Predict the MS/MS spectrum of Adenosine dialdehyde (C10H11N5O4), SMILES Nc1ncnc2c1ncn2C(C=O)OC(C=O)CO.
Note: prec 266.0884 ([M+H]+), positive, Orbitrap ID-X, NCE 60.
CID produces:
#m/e INTENSITY Ion
94.040 0.04
119.035 0.12 C5H3N4+
136.062 1.00 C5H6N5+
137.046 0.09
